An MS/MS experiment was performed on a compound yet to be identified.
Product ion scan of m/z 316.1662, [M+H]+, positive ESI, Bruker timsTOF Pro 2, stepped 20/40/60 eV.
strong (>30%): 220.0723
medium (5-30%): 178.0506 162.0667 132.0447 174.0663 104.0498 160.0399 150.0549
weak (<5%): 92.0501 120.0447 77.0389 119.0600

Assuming [M+H]+, what neutral mass results? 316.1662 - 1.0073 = 315.1589 Da.
With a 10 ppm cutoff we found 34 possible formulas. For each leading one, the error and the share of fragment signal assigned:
C10H21N9OS -0.2 ppm, 91%
C8H23FN7O3P +1.7 ppm, 74%
C17H21N3O3 +2.0 ppm, 99%
C15H23F2N3S +2.7 ppm, 73%
C11H22N7O2P +5.3 ppm, 81%
Most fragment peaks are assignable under C17H21N3O3, so it is kept (+2.0 ppm, RDBE 9).
My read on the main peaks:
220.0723 C10H10N3O3+, loss of C7H12
174.0663 C9H8N3O+, loss of C8H14O2
162.0667 C8H8N3O+, loss of C9H14O2
132.0447 C8H6NO+, loss of C9H16N2O2
104.0498 C7H6N+, loss of C10H16N2O3
Rough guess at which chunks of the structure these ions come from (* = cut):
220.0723 *OCC(=O)Nc1cccc(-c2nnco2)c1
162.0667 *Nc1cccc(-c2nnco2)c1
132.0447 *CC(=O)Nc1cccc(*)c1
Answer: 2-[(3-methylcyclohexyl)oxy]-N-[3-(1,3,4-oxadiazol-2-yl)phenyl]acetamide; C17H21N3O3; c1(-c2nnco2)cccc(NC(=O)COC2CCCC(C)C2)c1
